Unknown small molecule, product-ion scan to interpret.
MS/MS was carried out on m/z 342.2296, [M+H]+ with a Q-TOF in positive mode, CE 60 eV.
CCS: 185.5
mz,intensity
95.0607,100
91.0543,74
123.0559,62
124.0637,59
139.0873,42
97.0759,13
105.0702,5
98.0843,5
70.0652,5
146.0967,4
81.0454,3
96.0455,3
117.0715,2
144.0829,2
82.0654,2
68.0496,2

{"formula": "C19H27N5O", "smiles": "C1CN(CC(=O)N(C)Cc2cnn(C)c2)CCN1Cc1ccccc1"}
